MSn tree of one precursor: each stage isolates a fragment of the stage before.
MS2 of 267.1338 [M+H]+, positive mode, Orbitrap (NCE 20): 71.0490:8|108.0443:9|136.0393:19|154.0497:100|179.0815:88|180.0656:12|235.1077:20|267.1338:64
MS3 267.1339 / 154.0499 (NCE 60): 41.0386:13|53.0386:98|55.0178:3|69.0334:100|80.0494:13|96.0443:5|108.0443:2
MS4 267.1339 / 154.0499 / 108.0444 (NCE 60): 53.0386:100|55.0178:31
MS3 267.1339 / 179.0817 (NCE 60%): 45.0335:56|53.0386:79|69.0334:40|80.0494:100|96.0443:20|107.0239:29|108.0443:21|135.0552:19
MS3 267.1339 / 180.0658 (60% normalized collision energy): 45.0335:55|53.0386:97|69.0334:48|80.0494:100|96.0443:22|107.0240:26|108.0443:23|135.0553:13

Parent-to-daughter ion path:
C13H19N2O4+, minus C4H8O2 gives C9H11N2O2+
C13H19N2O4+, minus C4H9NO gives C9H10NO3+
Formula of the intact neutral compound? C13H18N2O4. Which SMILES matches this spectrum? COCC1CN(C(=O)c2ncoc2C2CC2)CCO1.
